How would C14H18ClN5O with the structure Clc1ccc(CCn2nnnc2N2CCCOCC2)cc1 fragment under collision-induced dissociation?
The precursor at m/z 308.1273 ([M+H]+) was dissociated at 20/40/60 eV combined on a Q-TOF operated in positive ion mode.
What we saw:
77.039;23% C6H5+
103.055;69% C8H7+
127.087;27%
139.031;100% C8H8Cl+
265.110;7%
280.099;7% C12H15ClN5O+
308.128;46% C14H19ClN5O+
